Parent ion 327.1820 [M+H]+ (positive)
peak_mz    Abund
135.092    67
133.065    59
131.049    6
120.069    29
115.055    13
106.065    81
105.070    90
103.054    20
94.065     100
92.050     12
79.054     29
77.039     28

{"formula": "C18H22N4O2", "rdbe": "10", "groups": "phenol; urea; benzene ring; pyridine", "smiles": "c1cc(CNC(=O)NC2CCc3c(O)cccc32)nc(N(C)C)c1", "name": "1-{[6-(dimethylamino)pyridin-2-yl]methyl}-3-(4-hydroxy-2,3-dihydro-1H-inden-1-yl)urea", "instrument": "Bruker timsTOF Pro 2", "collision_energy": "60 eV", "ccs": "180.6"}
